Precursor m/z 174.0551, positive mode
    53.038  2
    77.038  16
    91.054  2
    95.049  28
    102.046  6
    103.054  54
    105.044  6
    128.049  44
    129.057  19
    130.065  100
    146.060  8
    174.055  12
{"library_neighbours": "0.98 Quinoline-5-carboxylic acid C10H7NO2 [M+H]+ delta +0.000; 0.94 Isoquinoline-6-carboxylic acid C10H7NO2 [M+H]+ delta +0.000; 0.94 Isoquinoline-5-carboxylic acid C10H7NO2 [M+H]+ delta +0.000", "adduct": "[M+H]+", "formula": "C10H7NO2", "precursor_ion": "C10H8NO2+", "fragments": "146.060 C9H8NO+, 130.065 C9H8N+, 129.057 C9H7N+, 128.049 C9H6N+, 77.038 C6H5+", "neutral_losses": "CO (carbon monoxide) to 146.060, CO2 (carbon dioxide) to 130.065, CH2O2 (formic acid (or H2O + CO)) to 128.049", "smiles": "O=C(O)c1ccc2ncccc2c1", "name": "Quinoline-6-carboxylic acid", "instrument": "Orbitrap ID-X", "collision_energy": "60% (normalized)"}
